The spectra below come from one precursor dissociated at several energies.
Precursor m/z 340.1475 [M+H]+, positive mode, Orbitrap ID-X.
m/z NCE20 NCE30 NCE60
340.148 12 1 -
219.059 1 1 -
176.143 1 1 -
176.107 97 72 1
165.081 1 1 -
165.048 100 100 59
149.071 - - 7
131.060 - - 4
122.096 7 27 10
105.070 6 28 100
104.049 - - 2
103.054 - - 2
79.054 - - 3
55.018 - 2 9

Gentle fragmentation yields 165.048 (C8H9N2S+) as the main ion, while stronger fragmentation makes 105.070 (C8H9+) the main ion.
Q: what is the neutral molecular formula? C19H21N3OS
Q: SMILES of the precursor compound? Cc1cc(C)c(C#N)c(SCCC(=O)NCCc2ccccc2)n1
